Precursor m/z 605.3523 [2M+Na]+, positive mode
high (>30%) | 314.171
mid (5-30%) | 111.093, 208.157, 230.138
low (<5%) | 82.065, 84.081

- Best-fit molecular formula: C13H21N7O
- Major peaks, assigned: 314.171 C13H21N7NaO+; 230.138 C10H17N5Na+; 208.157 C10H18N5+; 111.093 C6H11N2+
- Which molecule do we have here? 1-butyl-5-{[2-(5-methyl-1,2,4-oxadiazol-3-yl)pyrrolidin-1-yl]methyl}-1H-1,2,3,4-tetrazole
- SMILES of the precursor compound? c1(C)nc(C2CCCN2Cc2nnnn2CCCC)no1
- Instrument: Bruker timsTOF Pro 2
- Energy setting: stepped 20/40/60 eV
- Collision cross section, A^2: 238.8
